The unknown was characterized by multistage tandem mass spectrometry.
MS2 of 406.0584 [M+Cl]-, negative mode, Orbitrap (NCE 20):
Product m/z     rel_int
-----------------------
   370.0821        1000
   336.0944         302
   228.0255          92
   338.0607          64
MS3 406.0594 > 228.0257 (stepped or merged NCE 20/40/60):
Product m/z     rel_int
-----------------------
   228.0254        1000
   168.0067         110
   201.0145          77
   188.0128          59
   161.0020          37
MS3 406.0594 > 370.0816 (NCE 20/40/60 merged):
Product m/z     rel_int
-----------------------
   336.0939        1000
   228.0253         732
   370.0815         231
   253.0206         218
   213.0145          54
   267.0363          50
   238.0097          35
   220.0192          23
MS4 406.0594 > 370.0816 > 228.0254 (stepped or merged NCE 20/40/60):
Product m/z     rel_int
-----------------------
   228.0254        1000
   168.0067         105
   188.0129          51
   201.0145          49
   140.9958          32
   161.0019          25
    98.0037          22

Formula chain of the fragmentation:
C14H15ClF6N3S- -(C6H11ClN2S)-> C8H4F6N-
C14H15ClF6N3S- -(ClH)-> C14H14F6N3S- -(C6H10N2S)-> C8H4F6N-
Formula: C14H15F6N3S
Smiles: FC(F)(F)c1cc(NC(=S)NCC2CCCN2)cc(C(F)(F)F)c1
